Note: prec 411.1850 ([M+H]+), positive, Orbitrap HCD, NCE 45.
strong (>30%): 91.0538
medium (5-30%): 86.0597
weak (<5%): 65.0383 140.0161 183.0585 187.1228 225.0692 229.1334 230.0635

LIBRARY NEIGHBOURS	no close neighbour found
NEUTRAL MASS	410.1776
CANDIDATE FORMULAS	C22H26N4O2S (+0.2 ppm), C14H27F5N4O2S (+0.6 ppm), C16H31ClF4N2OS (-1.1 ppm), C11H28F2N6O6S (+4.4 ppm); 66 CHNOPSFCl formulas within 5 ppm
FORMULA	C22H26N4O2S
PRECURSOR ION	C22H27N4O2S+
DIAGNOSTIC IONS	91.0538 = benzyl/tropylium
SMILES	Cc1nn(Cc2ccccc2)c(C)c1C1COCCN1C(=O)CCc1cncs1
